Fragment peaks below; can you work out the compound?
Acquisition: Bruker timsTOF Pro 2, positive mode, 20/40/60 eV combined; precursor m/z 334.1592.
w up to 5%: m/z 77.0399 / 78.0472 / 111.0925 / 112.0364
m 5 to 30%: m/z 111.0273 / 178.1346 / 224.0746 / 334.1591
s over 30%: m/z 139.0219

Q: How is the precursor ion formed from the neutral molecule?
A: [M+H]+
Q: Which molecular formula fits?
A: C17H23N3O2S
Q: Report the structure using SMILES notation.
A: Cc1cc(C(=O)NC2CCOC2c2c(C)nn(C)c2C)c(C)s1
